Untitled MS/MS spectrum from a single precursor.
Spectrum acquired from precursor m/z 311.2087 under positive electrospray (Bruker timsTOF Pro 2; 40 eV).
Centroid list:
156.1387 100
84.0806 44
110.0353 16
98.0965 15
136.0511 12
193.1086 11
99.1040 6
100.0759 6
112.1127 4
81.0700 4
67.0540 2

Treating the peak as [M+H]+ leaves a neutral of 311.2087 - 1.0073 = 310.2014 Da.
Taking C15H26N4O3 from the 14 candidates at 10 ppm (+3.0 ppm error, RDBE 5).
Here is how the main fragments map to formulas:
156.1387 C9H18NO+, loss of C6H9N3O2
136.0511 C6H6N3O+, loss of C9H21NO2
110.0353 C4H4N3O+, loss of C11H23NO2
98.0965 C6H12N+, loss of C9H15N3O3
84.0806 C5H10N+, loss of C10H17N3O3
Putative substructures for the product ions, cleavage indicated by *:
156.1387 *CCN1CC(C)OC(C)(C)C1
136.0511 *CCn1ncc(C(*)=O)c1N
110.0353 *C(=O)c1cnn(*)c1N
Formula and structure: C15H26N4O3; CCOC(=O)c1cnn(CCN2CC(C)OC(C)(C)C2)c1N
